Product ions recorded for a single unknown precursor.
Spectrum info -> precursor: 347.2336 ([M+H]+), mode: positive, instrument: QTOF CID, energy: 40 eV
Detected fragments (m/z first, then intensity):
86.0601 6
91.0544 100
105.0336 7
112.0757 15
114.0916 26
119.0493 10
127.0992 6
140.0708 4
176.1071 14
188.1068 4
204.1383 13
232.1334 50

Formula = C20H30N2O3
Smiles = CC1CN(C(=O)c2ccc(CN3CCC(CO)CC3)cc2)CCCO1
